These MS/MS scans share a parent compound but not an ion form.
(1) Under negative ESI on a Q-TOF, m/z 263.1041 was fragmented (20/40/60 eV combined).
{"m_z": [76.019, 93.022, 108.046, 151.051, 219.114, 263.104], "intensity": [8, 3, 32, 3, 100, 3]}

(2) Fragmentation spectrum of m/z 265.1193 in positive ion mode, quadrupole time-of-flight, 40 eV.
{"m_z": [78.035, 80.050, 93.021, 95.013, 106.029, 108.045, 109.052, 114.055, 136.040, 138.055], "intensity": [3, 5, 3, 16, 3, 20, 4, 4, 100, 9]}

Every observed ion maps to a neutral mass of 264.1114 from 263.1041 as [M-H]-, 264.1120 from 265.1193 as [M+H]+.
Formula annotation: C13H16N2O4
Give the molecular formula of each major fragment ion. from the [M-H]- precursor, 219.114 C12H15N2O2-, 108.046 C6H6NO-, 93.022 C5H3NO-, 76.019 C5H2N-
Molecular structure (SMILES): COc1ccc(C(=O)N2CCCC2CC(=O)O)cn1
